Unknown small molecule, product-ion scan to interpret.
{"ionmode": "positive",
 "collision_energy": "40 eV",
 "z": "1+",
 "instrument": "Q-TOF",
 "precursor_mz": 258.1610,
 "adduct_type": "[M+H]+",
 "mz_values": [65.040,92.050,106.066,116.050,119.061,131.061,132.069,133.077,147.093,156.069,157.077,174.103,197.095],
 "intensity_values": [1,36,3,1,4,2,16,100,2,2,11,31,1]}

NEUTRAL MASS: 257.1528
PRECURSOR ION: C15H20N3O+
FRAGMENTS: 174.103 C10H12N3+, 157.077 C10H9N2+, 106.066 C7H8N+, 92.050 C6H6N+
FORMULA: C15H19N3O
RDBE: 8
GROUPS: amide; benzene ring; pyrazole
SMILES: CCCCC(=O)Nc1ccccc1-n1ccc(C)n1
